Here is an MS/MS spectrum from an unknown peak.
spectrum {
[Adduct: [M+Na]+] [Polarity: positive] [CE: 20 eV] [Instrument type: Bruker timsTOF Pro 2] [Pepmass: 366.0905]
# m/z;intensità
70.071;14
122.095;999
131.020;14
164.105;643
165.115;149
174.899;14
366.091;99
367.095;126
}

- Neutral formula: C16H22ClNO3S
- Unsaturation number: 6
- Inferred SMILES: CC1CCN(C(=O)CS(=O)(=O)C(C)c2ccc(Cl)cc2)CC1
